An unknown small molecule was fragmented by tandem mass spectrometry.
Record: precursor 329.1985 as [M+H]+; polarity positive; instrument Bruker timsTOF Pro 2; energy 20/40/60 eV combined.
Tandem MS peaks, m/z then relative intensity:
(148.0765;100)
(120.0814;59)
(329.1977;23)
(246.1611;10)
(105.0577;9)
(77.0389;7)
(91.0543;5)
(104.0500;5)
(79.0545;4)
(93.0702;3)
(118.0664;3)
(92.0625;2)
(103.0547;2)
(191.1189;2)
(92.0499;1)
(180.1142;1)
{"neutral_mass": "328.1899", "precursor_ion": "C18H25N4O2+", "fragments": "246.1611 C14H20N3O+; 148.0765 C9H10NO+; 120.0814 C8H10N+", "diagnostic_ions": "77.0389 = phenyl", "formula": "C18H24N4O2", "rdbe": "9", "groups": "amide; tertiary amine; aniline nitrogen; benzene ring; piperazine", "smiles": "c1(C)cc(CN2CCN(C(=O)c3cccc(N(C)C)c3)CC2)no1", "name": "N,N-dimethyl-3-{4-[(5-methyl-1,2-oxazol-3-yl)methyl]piperazine-1-carbonyl}aniline"}
